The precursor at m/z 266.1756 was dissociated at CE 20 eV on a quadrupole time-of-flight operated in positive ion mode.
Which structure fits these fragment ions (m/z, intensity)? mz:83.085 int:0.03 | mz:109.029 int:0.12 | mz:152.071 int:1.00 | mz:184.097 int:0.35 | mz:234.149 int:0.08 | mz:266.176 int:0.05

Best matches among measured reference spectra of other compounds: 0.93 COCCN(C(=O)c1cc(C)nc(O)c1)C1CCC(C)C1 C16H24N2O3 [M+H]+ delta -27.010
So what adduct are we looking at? [M+H]+
Provide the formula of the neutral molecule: C15H23NO3
Which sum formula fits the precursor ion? C15H24NO3+
Report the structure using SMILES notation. COCCN(C(=O)c1occc1C)C1CCC(C)C1
